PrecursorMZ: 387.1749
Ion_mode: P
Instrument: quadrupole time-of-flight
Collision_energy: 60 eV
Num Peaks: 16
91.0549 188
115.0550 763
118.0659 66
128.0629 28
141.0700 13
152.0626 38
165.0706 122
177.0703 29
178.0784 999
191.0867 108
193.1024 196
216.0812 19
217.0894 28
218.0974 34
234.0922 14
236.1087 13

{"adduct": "[M+H]+", "formula": "C21H26N2O3S", "smiles": "CC(C)S(=O)(=O)CCNC(=O)N1Cc2ccccc2C(c2ccccc2)C1"}
